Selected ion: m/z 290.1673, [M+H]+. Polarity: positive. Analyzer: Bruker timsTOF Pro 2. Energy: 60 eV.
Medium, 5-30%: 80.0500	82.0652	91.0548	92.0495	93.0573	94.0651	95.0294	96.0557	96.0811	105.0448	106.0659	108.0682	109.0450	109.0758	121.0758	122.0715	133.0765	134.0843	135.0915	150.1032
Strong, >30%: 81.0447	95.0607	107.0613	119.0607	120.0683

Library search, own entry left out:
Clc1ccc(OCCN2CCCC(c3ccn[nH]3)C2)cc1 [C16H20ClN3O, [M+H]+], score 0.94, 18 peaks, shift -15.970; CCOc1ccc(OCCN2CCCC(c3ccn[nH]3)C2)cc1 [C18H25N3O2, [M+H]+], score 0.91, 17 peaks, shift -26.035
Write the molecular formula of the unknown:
C16H20FN3O
Report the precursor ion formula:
C16H21FN3O+
Motif-indicating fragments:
109.0450 = fluorobenzyl
What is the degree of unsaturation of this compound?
8
Structure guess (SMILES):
Fc1ccc(OCCN2CCCC(c3ccn[nH]3)C2)cc1
